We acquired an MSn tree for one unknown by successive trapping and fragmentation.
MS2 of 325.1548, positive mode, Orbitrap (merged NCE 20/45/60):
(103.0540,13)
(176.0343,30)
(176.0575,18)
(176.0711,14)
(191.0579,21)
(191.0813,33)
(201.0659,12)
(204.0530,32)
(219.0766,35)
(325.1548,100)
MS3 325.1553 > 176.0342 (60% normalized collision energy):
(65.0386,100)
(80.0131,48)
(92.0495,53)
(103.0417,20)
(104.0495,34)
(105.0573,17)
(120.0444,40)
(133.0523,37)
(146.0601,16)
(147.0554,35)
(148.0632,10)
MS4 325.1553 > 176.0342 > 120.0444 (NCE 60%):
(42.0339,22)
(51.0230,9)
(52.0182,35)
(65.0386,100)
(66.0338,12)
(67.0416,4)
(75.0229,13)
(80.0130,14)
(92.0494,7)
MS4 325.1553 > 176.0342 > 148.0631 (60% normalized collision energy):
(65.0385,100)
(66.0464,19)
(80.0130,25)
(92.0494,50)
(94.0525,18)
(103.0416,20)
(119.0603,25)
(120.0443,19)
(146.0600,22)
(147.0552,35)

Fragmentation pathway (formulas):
C19H21N2O3+ -(C10H15N)-> C9H6NO3+ -(C2O2)-> C7H6NO+
PRECURSOR_TYPE: [M+H]+
Give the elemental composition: C19H20N2O3
Any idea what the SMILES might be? COc1ccc2c(c1OC)C(C)=NC(Cc1ccccc1)C(=O)N2
